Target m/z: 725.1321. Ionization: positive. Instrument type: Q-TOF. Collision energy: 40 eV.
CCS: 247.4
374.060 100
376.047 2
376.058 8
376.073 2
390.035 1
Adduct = [2M+Na]+
Neutral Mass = 351.0711
Formula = C15H17N3O3S2
